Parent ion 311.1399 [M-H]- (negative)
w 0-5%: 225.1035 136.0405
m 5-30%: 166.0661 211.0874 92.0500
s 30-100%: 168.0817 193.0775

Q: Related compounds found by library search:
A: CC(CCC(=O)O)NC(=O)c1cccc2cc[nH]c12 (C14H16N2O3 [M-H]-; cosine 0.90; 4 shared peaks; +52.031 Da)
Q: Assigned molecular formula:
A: C18H20N2O3
Q: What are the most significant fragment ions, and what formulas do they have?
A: 211.0874 C13H11N2O-, 193.0775 C13H9N2-, 168.0817 C12H10N-, 166.0661 C12H8N-, 92.0500 C6H6N-
Q: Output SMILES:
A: O=C(NCC1(O)CCOC1)c1ccccc1Nc1ccccc1
Q: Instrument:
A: Bruker timsTOF Pro 2
Q: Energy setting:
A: 40 eV
Q: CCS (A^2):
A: 187.0
